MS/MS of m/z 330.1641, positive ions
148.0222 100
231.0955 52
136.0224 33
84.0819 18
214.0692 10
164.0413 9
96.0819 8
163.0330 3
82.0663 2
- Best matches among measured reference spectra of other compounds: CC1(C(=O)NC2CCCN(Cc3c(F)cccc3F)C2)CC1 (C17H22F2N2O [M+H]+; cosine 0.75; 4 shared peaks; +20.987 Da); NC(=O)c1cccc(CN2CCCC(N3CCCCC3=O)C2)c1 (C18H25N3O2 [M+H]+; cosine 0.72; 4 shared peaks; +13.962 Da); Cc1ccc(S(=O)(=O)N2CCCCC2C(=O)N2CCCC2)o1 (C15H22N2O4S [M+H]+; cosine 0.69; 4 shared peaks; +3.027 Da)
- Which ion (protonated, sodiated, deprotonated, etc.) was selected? [M+H]+
- Anyone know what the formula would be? C18H23N3OS
- Assign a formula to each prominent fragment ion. 231.0955 C13H15N2S+, 214.0692 C13H12NS+, 148.0222 C8H6NS+, 136.0224 C7H6NS+, 84.0819 C5H10N+
- Enter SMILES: O=C(NCC1CC1)C1(NCc2nc3ccccc3s2)CCCC1
- Name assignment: 1-{[(1,3-benzothiazol-2-yl)methyl]amino}-N-(cyclopropylmethyl)cyclopentane-1-carboxamide
- MS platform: Bruker timsTOF Pro 2
- Collision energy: 40 eV
- Collision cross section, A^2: 181.8
